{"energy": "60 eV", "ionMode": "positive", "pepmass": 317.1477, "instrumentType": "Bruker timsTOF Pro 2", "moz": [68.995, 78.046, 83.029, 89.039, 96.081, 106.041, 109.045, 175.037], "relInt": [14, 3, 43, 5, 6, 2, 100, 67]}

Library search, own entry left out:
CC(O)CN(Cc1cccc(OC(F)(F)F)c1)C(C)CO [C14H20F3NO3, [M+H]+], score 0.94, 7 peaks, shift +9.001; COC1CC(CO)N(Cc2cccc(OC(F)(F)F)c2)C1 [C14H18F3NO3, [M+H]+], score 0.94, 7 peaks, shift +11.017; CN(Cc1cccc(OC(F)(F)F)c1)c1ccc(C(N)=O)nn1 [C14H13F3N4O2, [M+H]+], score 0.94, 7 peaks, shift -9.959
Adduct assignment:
[M+H]+
Formula:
C15H19F3N2O2
Fragment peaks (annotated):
175.037 C8H6F3O+, 96.081 C6H10N+, 68.995 CF3+
Identify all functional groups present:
amide, tertiary amine, benzene ring, piperidine, trifluoromethyl
Structure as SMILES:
NC(=O)CC1CCCN(Cc2cccc(OC(F)(F)F)c2)C1
